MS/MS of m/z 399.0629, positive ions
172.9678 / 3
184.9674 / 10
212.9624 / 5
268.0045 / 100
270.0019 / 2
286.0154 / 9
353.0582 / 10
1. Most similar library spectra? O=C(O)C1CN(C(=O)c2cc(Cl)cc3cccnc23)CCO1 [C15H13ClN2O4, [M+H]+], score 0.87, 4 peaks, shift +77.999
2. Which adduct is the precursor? [M+H]+
3. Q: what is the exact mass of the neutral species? 398.0549
4. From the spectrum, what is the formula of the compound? C16H16Cl2N4O4
5. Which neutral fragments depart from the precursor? CH2O2 (formic acid (or H2O + CO)) to 353.0582
6. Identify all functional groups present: carboxylic acid; amide; benzene ring; morpholine; aryl chloride
7. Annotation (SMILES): CCc1nc(C(=O)N2CCOCC2C(=O)O)nn1-c1c(Cl)cccc1Cl
8. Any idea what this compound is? 4-[1-(2,6-dichlorophenyl)-5-ethyl-1H-1,2,4-triazole-3-carbonyl]morpholine-3-carboxylic acid
9. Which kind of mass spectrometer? Bruker timsTOF Pro 2
10. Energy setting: 40 eV
11. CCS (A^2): 186.3
